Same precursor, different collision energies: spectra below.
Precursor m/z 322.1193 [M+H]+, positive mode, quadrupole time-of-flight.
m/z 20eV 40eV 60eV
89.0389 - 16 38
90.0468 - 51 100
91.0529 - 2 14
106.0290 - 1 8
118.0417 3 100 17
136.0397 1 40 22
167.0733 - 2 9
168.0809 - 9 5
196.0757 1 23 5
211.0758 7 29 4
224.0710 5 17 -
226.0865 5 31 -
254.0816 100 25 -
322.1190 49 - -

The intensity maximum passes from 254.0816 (C15H12NO3+) at low energy to 90.0468 (C7H6+) at high energy.
Which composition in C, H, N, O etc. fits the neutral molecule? C18H15N3O3. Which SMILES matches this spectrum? O=C(Nc1ccc2c(c1)OCO2)c1ccc(Cn2ccnc2)cc1.
